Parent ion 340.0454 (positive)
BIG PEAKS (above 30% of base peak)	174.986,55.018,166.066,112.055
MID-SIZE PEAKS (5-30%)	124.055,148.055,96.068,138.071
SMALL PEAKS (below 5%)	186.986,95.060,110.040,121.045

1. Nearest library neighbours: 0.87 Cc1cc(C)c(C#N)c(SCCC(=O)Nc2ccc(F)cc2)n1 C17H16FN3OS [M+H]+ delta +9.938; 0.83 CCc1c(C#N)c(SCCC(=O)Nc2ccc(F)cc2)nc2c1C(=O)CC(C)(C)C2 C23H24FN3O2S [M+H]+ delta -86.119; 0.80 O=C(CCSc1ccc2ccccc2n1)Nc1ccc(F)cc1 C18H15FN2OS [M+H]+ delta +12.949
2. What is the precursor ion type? [M+H]+
3. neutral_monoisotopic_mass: 339.0383
4. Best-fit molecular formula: C14H15BrFN3O
5. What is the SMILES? Cc1nn(CCC(=O)Nc2ccc(F)cc2)c(C)c1Br
6. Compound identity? 3-(4-bromo-3,5-dimethyl-1H-pyrazol-1-yl)-N-(4-fluorophenyl)propanamide
7. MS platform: Orbitrap ID-X
8. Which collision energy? NCE 60
